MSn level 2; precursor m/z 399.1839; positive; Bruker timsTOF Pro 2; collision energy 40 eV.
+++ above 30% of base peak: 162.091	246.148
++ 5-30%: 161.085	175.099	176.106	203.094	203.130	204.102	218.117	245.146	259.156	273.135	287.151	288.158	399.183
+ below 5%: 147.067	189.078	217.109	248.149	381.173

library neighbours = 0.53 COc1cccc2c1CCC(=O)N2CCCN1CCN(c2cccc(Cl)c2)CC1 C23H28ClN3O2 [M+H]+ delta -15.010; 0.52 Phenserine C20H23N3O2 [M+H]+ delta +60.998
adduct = [M+H]+
neutral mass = 398.1754
formula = C21H23FN4O3
fragments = 273.135 C14H17N4O2+
rdbe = 12
groups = amide; benzene ring; pyrimidine; aryl fluoride
smiles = Cc1c(C)n(CC2CCCO2)c2ncnc(NC(=O)COc3ccccc3F)c12
